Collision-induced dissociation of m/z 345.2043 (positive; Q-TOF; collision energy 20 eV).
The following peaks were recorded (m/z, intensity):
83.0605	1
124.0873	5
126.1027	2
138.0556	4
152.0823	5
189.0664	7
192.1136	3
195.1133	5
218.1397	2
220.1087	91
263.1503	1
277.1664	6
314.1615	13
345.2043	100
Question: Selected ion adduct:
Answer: [M+H]+
Question: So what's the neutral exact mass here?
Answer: 344.1961
Question: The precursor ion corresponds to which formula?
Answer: C17H25N6O2+
Question: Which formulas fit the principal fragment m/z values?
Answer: 314.1615 C16H20N5O2+, 220.1087 C11H14N3O2+, 189.0664 C10H9N2O2+
Question: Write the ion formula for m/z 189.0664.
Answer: C10H9N2O2+
Question: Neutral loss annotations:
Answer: CH5N (methylamine) to 314.1615
Question: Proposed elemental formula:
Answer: C17H24N6O2
Question: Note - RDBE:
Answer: 9
Question: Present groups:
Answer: amide; lactam; imidazole; pyrazole
Question: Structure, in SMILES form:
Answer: CN(CCn1cccn1)C(=O)C1CCC(=O)N(C)C1c1nccn1C
